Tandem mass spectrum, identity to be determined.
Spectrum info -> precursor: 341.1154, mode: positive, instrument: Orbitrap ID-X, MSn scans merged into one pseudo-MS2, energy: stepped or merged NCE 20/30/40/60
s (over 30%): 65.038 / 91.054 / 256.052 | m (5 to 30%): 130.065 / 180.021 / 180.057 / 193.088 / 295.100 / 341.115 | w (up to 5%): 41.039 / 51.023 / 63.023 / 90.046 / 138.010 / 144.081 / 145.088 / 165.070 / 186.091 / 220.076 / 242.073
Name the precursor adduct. [M+H]+. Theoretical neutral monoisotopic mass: 340.1091. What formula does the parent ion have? C18H18ClN4O+. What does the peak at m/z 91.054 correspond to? C7H7+. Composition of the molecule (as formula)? C18H17ClN4O. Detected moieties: amide; benzene ring; aryl chloride. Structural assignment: CCN(Cc1ccccc1)C(=O)c1cn(-c2ccccc2Cl)nn1.
